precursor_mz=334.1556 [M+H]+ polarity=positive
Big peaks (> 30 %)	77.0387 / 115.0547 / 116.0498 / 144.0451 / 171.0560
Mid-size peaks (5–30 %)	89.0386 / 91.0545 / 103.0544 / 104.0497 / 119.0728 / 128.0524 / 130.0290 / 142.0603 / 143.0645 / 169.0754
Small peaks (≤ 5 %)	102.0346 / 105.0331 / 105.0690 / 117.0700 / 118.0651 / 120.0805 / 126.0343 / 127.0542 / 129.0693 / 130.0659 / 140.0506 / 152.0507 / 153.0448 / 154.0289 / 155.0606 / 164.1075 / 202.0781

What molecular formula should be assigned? C20H19N3O2. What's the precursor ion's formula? C20H20N3O2+. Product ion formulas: 171.0560 C10H7N2O+; 144.0451 C9H6NO+; 116.0498 C8H6N+. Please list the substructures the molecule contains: amide; benzene ring; morpholine; pyrazole. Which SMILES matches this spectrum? O=C(c1c[nH]nc1-c1ccccc1)N1CCOC(c2ccccc2)C1. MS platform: Bruker timsTOF Pro 2. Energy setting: 60 eV. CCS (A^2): 179.9.
